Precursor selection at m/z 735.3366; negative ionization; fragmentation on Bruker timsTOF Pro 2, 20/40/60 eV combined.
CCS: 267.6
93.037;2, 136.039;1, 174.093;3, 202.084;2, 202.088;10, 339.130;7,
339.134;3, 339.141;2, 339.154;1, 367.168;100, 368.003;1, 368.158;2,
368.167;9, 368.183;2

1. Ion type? [2M-H]-
2. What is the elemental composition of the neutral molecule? C21H24N2O4
3. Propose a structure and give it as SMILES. CCOc1ccccc1C(=O)NC(C)c1ccc2c(c1)OC(CC)C(=O)N2
